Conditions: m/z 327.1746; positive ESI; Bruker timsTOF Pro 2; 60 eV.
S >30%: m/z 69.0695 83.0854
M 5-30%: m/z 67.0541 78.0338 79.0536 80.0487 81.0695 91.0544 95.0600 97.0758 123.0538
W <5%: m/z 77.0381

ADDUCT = [M+H]+
PRECURSOR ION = C16H27N2O3S+
FRAGMENTS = 123.0538 C6H7N2O+; 97.0758 C5H9N2+; 95.0600 C5H7N2+; 83.0854 C6H11+; 81.0695 C6H9+; 79.0536 C6H7+; 69.0695 C5H9+; 67.0541 C5H7+
FORMULA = C16H26N2O3S
SMILES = CC(C)C1CCC(c2nc(C3(S(C)(=O)=O)CCC3)no2)CC1
